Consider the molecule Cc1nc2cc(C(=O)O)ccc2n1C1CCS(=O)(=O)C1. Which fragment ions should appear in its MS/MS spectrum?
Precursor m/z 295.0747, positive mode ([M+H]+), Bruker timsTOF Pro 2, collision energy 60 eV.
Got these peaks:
90.0343   0.07 | 92.0500   1.00 | 104.0501   0.11 | 108.0448   0.02 | 118.0529   0.06 | 119.0604   0.03 | 131.0612   0.86 | 133.0769   0.60 |
157.0768   0.12 | 159.0560   0.17 | 159.0926   0.07 | 175.0502   0.05 | 176.0585   0.02 | 177.0669   0.44 | 203.0825   0.16
Collision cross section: 168.9
